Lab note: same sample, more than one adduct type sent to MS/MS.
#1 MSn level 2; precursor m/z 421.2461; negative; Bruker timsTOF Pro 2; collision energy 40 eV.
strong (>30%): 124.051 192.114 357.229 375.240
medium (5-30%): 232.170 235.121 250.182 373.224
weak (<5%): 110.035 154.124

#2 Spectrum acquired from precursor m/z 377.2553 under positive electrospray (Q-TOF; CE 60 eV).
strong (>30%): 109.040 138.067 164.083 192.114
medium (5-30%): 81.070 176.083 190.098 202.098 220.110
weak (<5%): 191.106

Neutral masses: 376.2479 from 421.2461 as [M+HCOO]-, 376.2480 from 377.2553 as [M+H]+.
1. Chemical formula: C20H32N4O3
2. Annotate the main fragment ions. from the [M+H]+ precursor, 192.114 C10H14N3O+; 176.083 C9H10N3O+; 164.083 C8H10N3O+; 138.067 C6H8N3O+; 109.040 C5H5N2O+
3. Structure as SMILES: COc1ccnc(N2CCC(C(=O)NCC3(CCO)CCCCC3)CC2)n1
